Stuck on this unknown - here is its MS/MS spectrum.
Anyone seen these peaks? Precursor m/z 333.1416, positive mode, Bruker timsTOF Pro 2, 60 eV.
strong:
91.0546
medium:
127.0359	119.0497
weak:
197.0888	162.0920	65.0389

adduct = [M+H]+
fragments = 127.0359 C7H5F2+; 119.0497 C8H7O+; 91.0546 C7H7+
formula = C18H18F2N2O2
rdbe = 10
groups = amide; benzene ring; aryl fluoride
smiles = Cc1cccc(C(=O)NCCNC(=O)Cc2cc(F)ccc2F)c1
